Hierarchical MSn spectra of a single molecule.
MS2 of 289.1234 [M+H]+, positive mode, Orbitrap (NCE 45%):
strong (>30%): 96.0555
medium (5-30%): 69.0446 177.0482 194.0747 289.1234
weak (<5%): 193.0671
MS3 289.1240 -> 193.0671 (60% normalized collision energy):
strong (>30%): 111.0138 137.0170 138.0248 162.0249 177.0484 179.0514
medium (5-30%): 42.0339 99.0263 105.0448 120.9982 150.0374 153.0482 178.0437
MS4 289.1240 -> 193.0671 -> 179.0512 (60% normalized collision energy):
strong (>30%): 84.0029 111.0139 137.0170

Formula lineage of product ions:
C13H17N6S+ -(C4H6N3)-> C9H11N3S+ -(CH2)-> C8H9N3S+
{"formula": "C13H16N6S", "name": "6-ethyl-2-methyl-N-[(2-methyl-2H-1,2,3-triazol-4-yl)methyl]thieno[2,3-d]pyrimidin-4-amine", "smiles": "CCc1cc2c(NCc3cnn(C)n3)nc(C)nc2s1"}
